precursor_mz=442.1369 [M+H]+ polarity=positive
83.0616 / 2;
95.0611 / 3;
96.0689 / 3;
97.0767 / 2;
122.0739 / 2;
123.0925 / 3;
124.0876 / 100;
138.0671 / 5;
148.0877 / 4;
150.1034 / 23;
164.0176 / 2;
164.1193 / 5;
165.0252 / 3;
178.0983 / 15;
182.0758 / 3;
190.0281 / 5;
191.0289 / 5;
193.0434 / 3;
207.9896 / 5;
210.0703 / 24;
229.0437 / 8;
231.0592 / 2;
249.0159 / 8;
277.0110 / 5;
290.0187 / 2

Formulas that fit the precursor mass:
C21H23N5O2S2 (+0.7 ppm), C10H17F6N9O4 (-2.6 ppm), C12H29ClN3O10P (+3.9 ppm), C13H25ClF4N5O3P (-5.3 ppm), C25H25Cl2NO2 (+7.7 ppm); 243 CHNOPSFCl formulas within 10 ppm
Formula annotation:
C21H23N5O2S2
Ion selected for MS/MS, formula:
C21H24N5O2S2+
Neutral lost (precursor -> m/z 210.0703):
C12H12N2OS
Putative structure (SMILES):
s1c2c(c3c(=O)n(CC=C)c(SC4CCN(c5cc(C)nn5C)C4=O)nc13)CCC2
Instrument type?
Bruker timsTOF Pro 2
Collision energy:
60 eV
CCS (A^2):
204.8
